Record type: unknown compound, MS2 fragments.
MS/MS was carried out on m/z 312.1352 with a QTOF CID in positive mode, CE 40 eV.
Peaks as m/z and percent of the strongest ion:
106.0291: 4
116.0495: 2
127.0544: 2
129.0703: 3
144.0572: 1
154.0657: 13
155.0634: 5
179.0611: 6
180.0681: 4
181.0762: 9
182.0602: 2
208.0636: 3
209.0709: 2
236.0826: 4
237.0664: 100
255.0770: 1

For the [M+H]+ case the neutral comes to 312.1352 - 1.0073 = 311.1279 Da.
Candidates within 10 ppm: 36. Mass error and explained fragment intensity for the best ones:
C8H19FN7O3P +2.6 ppm, 91%
C17H17N3O3 +3.0 ppm, 97%
C9H21N5O5S +5.1 ppm, 83%
C11H18N7O2P +6.3 ppm, 94%
C10H14FN9O2 +8.0 ppm, 96%
Rather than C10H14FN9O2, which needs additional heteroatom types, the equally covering C17H17N3O3 is selected (+3.0 ppm, RDBE 11).
Major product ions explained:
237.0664 C14H9N2O2+, loss of C3H9NO
236.0826 C14H10N3O+, loss of C3H8O2
181.0762 C12H9N2+, loss of C5H9NO3
180.0681 C12H8N2+, loss of C5H10NO3
179.0611 C12H7N2+, loss of C5H11NO3
Fragments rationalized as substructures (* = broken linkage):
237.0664 *C(=O)c1cc(-c2ccco2)nn1-c1ccccc1
The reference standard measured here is 3-(furan-2-yl)-N-[(2S)-1-hydroxypropan-2-yl]-1-phenyl-1H-pyrazole-5-carboxamide, C17H17N3O3, CC(CO)NC(=O)c1cc(-c2ccco2)nn1-c1ccccc1.
